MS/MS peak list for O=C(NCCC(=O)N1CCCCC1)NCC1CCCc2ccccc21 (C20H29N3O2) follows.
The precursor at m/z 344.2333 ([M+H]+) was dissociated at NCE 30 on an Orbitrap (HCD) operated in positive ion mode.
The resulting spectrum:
86.096, 0.072; 140.107, 0.341; 145.101, 0.268
157.133, 1.000; 162.127, 0.104; 183.113, 0.814
259.144, 0.076
